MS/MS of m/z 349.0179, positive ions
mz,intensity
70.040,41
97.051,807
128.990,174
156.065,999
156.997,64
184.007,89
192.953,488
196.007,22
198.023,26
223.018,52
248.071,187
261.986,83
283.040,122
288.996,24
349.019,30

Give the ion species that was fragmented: [M+H]+. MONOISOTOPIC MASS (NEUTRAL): 348.0095. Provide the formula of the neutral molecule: C11H10ClFN4O4S. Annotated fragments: 192.953 C6H3ClFO2S+, 128.990 C6H3ClF+, 97.051 C3H5N4+. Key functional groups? ester, methoxy, sulfonamide, benzene ring, aryl fluoride, aryl chloride. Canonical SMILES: COC(=O)Cn1cnc(NS(=O)(=O)c2ccc(F)c(Cl)c2)n1. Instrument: Bruker timsTOF Pro 2. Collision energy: 40 eV. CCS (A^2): 176.1.
